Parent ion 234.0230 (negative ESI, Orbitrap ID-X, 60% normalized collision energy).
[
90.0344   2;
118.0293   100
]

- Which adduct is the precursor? [M-H]-
- Candidate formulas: C11H9NO3S (-0.2 ppm), C9H3F2N5O (-1.2 ppm), C6H10ClN5OS (+3.5 ppm), C11H7ClFN3 (-4.2 ppm); 8 CHNOPSFCl formulas within 5 ppm
- What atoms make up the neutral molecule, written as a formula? C11H9NO3S
- Report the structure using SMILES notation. s1cc(CC(=O)O)nc1-c1ccc(O)cc1
